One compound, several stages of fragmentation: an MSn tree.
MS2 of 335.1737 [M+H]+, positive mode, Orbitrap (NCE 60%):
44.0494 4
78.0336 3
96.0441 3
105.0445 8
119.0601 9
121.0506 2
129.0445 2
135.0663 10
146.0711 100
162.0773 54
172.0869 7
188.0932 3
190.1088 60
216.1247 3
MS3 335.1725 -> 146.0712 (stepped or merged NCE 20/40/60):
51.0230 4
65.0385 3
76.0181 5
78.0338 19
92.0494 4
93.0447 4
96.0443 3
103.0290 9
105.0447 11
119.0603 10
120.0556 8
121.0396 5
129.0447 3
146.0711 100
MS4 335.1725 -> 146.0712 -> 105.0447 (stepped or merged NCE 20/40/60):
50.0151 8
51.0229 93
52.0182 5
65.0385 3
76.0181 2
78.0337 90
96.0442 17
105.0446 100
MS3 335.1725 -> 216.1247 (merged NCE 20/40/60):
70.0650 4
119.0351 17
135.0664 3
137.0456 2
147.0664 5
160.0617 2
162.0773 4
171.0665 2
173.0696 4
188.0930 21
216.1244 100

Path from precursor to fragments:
C17H19N8+ -(C9H11N5)-> C8H8N3+ -(C2H3N)-> C6H5N2+
C17H19N8+ -(C6H5N3)-> C11H14N5+
Suggest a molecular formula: C17H18N8
Report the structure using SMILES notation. CCn1cnc2c(N3CCN(c4ncccc4C#N)CC3)ncnc21
